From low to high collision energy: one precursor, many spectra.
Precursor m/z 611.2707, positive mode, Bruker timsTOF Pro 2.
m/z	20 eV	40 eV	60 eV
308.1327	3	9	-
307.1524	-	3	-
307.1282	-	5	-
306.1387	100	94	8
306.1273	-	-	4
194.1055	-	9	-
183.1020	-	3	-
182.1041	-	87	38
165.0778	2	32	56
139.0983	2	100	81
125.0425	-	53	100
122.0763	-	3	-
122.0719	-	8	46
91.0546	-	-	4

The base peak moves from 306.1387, C14H20N5OS+, at the lowest energy to 125.0425, C7H9S+, at the highest.
Question: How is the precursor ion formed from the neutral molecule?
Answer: [2M+H]+
Question: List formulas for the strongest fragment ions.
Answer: 306.1387 C14H20N5OS+, 182.1041 C7H12N5O+, 165.0778 C7H9N4O+, 139.0983 C6H11N4+, 125.0425 C7H9S+, 122.0719 C6H8N3+
Question: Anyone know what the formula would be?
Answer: C14H19N5OS
Question: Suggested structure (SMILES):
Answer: CCc1ccc(CNC(=O)NCc2nnc3n2CCC3)s1
Question: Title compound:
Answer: 3-[(5-ethylthiophen-2-yl)methyl]-1-({5H,6H,7H-pyrrolo[2,1-c][1,2,4]triazol-3-yl}methyl)urea
